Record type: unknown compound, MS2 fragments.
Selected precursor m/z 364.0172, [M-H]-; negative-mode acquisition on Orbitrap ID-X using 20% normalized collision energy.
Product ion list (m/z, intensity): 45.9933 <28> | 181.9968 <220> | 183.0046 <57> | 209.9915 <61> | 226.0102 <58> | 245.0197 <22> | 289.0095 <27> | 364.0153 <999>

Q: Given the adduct [M-H]-, what is the neutral mass? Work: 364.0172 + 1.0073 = 365.0245 Da.
5 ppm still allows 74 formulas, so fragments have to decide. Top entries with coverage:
C12H7N5O9 +0.3 ppm, 100%
C10H9F2N5O6S +0.9 ppm, 100%
C9H7F3N7O4P -1.2 ppm, 100%
C8H11F4N5O3S2 +1.5 ppm, 100%
C10H7ClF3N7O3 -1.7 ppm, 100%
Parsimony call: C12H7N5O9 (+0.3 ppm, RDBE 12) beats C10H9F2N5O6S, which covers the fragments equally but needs more heteroatom kinds.
Working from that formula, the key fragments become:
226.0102 C7H4N3O6-, loss of C5H2N2O3
183.0046 C6H3N2O5-, loss of C6H3N3O4
181.9968 C6H2N2O5-, loss of C6H4N3O4
Proposed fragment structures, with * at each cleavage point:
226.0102 *NC(=O)c1cc([N+](=O)[O-])cc([N+](=O)[O-])c1O
183.0046 *c1cc([N+](=O)[O-])cc([N+](=O)[O-])c1O
181.9968 *c1cc([N+](=O)[O-])cc([N+](=O)[O-])c1O
Which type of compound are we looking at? Phenols / Nitrophenols
Record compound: Nifursol [C12H7N5O9] c1cc([N+](=O)[O-])oc1C=NNC(=O)c1cc([N+](=O)[O-])cc([N+](=O)[O-])c1O
